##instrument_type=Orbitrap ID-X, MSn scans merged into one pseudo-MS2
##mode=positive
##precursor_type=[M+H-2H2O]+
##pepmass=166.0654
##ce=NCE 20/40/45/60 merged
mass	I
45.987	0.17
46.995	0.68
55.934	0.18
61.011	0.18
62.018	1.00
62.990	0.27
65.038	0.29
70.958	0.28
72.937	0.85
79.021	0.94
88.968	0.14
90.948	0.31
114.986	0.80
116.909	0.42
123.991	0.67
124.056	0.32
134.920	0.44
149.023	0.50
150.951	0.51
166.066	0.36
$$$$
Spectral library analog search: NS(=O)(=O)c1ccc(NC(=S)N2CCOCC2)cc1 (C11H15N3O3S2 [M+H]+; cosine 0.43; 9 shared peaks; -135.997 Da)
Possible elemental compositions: C4H13ClFN5O (-0.1 ppm), C12H11NO2 (+1.4 ppm), C5H11N7S (-2.0 ppm), C7H14F3NS (-3.2 ppm), C9H12FNO3 (-4.3 ppm)
Which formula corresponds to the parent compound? C12H11NO2
Identify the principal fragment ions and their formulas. 65.038 C5H5+
What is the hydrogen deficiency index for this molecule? 8
Give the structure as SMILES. C(=O)(O)C1CCCc2cc(C#N)ccc21
